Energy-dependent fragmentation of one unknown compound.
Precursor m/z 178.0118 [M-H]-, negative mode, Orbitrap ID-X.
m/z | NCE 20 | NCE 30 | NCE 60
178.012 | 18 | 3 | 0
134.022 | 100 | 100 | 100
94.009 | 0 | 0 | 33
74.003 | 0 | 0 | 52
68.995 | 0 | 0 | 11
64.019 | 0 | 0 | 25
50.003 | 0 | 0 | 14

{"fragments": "134.022 C5H3F3N-, 94.009 C5HFN-, 74.003 C5N-, 68.995 CF3-, 64.019 C4H2N-", "formula": "C6H4F3NO2", "smiles": "O=C(O)c1c[nH]c(C(F)(F)F)c1"}
